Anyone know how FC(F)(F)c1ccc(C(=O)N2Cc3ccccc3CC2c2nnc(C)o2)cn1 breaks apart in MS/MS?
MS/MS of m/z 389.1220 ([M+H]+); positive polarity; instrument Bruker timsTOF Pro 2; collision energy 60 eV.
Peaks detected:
strong (>30%): 146.022 [C6H3F3N+] 174.018
medium (5-30%): 158.047 99.093
